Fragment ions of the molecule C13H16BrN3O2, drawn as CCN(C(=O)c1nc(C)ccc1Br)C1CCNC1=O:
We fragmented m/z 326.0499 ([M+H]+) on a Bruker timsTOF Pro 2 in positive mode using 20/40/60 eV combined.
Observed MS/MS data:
up to 5% | 187.9712	214.9819 [C7H8BrN2O+]	269.0288 [C11H14BrN2O+]
5 to 30% | 90.0340 [C6H4N+]	91.0417 [C6H5N+]	142.9496
over 30% | 169.9604 [C6H5BrN+]	197.9552 [C7H5BrNO+]	326.0504 [C13H17BrN3O2+]
